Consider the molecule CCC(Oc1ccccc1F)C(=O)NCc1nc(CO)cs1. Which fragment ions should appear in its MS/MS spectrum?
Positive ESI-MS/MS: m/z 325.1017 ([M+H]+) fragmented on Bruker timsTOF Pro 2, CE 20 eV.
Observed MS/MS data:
[325.1021, 100] (C15H18FN2O3S+)
[307.0921, 27] (C15H16FN2O2S+)
[290.0652, 9] (C15H13FNO2S+)
[279.0967, 92] (C14H16FN2OS+)
[265.0445, 10] (C12H10FN2O2S+)
[262.0708, 79]
[239.0653, 15] (C11H12FN2OS+)
[222.0392, 36]
[198.0936, 10]
[195.0595, 26]
[185.0748, 12] (C8H13N2OS+)
[153.0720, 22] (C9H10FO+)
[144.0815, 20]
[128.0171, 33]
[127.0332, 7]
[112.0222, 19]
CCS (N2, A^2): 173.5
